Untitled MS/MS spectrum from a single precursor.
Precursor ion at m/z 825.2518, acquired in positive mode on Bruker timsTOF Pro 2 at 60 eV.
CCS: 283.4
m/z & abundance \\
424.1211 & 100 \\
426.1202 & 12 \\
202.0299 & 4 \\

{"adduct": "[2M+Na]+", "formula": "C22H19N5OS", "smiles": "CN(C(=O)CSc1nnc(-c2ccncc2)n1-c1ccccc1)c1ccccc1", "name": "N-methyl-N-phenyl-2-{[4-phenyl-5-(pyridin-4-yl)-4H-1,2,4-triazol-3-yl]sulfanyl}acetamide"}
